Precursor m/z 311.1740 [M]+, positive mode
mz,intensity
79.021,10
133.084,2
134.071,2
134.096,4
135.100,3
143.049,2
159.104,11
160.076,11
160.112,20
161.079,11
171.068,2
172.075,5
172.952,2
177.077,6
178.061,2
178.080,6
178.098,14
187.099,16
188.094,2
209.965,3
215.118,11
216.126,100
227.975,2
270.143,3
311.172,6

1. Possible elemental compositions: C17H21N5O (-0.2 ppm), C13H26FNO6 (+0.4 ppm), C9H23ClFN9 (-1.1 ppm), C14H27F2NO2S (+4.8 ppm); 10 CHNOPSFCl formulas within 5 ppm
2. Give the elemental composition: C17H21N5O
3. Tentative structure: CN(C)c1ccc(C2(C(=O)N3CC(n4cncn4)C3)CC2)cc1
4. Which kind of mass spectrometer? Orbitrap ID-X
5. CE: NCE 20
